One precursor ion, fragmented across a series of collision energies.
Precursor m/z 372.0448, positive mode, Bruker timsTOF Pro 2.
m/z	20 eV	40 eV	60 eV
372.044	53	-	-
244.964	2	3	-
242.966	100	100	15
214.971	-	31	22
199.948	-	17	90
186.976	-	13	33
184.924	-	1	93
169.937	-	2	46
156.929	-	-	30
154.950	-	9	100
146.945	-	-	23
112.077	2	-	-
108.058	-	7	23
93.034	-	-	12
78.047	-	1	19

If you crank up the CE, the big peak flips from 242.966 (C9H8BrO3+) to 154.950 (C6H4Br+).
{"adduct": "[M+H]+", "fragments": "242.966 C9H8BrO3+, 214.971 C8H8BrO2+, 199.948 C7H5BrO2+, 186.976 C7H8BrO+, 169.937 C6H3BrO+, 154.950 C6H4Br+, 108.058 C7H8O+, 93.034 C6H5O+", "formula": "C15H18BrNO5", "smiles": "c1c(C(=O)N2CCC(C(=O)O)CC2)cc(OC)c(Br)c1OC"}
